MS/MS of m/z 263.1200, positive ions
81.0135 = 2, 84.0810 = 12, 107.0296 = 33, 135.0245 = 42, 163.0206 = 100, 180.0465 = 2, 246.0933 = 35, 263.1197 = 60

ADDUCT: [M+H]+
FORMULA: C14H15FN2O2
NEUTRAL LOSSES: H3N (ammonia) to 246.0933
SMILES: O=C(NCC1CCCN1)c1ccc(F)c2occc12
INSTRUMENT: Bruker timsTOF Pro 2
COLLISION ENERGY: 20/40/60 eV combined
CCS: 161.0
